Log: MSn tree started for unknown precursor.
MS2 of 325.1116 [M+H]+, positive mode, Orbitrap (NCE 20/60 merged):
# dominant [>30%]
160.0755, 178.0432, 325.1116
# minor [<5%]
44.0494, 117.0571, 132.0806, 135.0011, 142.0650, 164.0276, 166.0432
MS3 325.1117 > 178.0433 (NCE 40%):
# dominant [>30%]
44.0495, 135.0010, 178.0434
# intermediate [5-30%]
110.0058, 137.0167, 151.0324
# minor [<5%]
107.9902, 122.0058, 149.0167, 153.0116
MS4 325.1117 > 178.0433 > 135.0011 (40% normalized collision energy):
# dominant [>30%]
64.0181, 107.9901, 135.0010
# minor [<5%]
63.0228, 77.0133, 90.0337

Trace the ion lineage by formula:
C17H17N4OS+ -(C9H9NO)-> C8H8N3S+ -(C2H5N)-> C6H3N2S+
FORMULA: C17H16N4OS
SMILES: O=c1cccc2n1CC1CC2CN(c2ncnc3ccsc23)C1
